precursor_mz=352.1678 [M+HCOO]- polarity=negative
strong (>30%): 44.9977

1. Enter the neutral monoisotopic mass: 307.1696
2. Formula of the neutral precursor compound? C16H22FN3O2
3. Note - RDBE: 7
4. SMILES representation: CN1CCOC(CNC(=O)NC2CC2c2cccc(F)c2)C1
5. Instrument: Orbitrap ID-X
6. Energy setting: NCE 15/20/60 merged
